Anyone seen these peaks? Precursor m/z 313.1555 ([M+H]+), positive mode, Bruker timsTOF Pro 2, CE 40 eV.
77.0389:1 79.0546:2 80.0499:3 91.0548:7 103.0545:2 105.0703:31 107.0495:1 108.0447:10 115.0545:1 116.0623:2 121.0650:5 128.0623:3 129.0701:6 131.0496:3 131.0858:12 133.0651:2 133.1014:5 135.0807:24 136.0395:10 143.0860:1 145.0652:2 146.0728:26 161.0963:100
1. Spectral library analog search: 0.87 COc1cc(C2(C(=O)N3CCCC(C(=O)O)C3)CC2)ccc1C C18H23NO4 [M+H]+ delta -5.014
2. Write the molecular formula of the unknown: C18H20N2O3
3. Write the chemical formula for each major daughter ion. 161.0963 C11H13O+, 146.0728 C10H10O+, 136.0395 C7H6NO2+, 135.0807 C9H11O+, 131.0858 C10H11+, 108.0447 C6H6NO+, 105.0703 C8H9+, 91.0548 C7H7+
4. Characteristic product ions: 121.0650 = methoxybenzyl; 91.0548 = benzyl/tropylium
5. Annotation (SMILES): COc1ccc2c(c1)CCCN(C(=O)c1ncoc1C1CC1)C2
6. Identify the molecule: 2-(5-cyclopropyl-1,3-oxazole-4-carbonyl)-7-methoxy-2,3,4,5-tetrahydro-1H-2-benzazepine
